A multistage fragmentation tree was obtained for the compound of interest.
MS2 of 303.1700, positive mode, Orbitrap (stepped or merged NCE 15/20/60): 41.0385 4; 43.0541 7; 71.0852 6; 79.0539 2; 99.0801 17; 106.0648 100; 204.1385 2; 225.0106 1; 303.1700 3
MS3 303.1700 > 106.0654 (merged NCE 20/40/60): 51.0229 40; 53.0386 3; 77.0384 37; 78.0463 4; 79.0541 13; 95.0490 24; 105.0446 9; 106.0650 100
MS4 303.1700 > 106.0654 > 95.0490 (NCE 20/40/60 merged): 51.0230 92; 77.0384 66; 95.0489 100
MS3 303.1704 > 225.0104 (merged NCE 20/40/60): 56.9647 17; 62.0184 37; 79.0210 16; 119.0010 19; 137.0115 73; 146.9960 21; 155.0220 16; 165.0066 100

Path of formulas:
C17H23N2O3+ -(C10H15NO3)-> C7H8N+
Fragmented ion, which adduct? [M+H]+
Chemical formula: C17H22N2O3
Candidate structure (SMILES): CCCCCC(=O)N(CN1C(=O)CCC1=O)c1ccccc1
